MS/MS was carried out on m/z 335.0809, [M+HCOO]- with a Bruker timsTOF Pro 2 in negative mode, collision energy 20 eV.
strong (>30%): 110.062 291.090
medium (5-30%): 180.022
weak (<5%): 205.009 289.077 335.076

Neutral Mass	290.0837
Candidate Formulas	C13H14N4O2S (-3.6 ppm), C13H11FN4O3 (+4.1 ppm), C10H16Cl2N6 (+4.6 ppm), C9H20Cl2N2O4 (+9.3 ppm), C10H17F3O4S (+9.4 ppm); 52 CHNOPSFCl formulas within 10 ppm
Formula	C13H14N4O2S
Neutral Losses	CO2 (carbon dioxide) to 291.090
Rdbe	9
Smiles	O=C(O)C1CCCN(c2nnc(-c3ccccn3)s2)C1
Name	1-[5-(pyridin-2-yl)-1,3,4-thiadiazol-2-yl]piperidine-3-carboxylic acid
